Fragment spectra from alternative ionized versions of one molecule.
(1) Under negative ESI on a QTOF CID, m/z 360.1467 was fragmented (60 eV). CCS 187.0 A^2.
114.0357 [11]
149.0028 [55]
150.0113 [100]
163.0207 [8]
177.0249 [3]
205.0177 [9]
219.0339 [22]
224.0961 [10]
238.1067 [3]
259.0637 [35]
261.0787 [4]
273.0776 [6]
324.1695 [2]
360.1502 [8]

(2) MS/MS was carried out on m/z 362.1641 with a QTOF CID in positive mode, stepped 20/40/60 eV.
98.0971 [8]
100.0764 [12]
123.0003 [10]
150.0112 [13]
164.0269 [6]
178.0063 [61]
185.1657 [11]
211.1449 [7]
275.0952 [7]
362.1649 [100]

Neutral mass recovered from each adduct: 361.1540 from 360.1467 as [M-H]-, 361.1568 from 362.1641 as [M+H]+.
Which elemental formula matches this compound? C19H24ClN3O2. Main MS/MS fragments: from the [M+H]+ precursor, 185.1657 C10H21N2O+, 178.0063 C9H5ClNO+, 150.0112 C8H5ClN+, 100.0764 C5H10NO+, 98.0971 C6H12N+. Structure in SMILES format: O=C(c1cc2ccc(Cl)cc2[nH]1)N1CCCC(CN2CCOCC2)C1. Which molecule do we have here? 6-chloro-2-[(3R)-3-[(morpholin-4-yl)methyl]piperidine-1-carbonyl]-1H-indole.
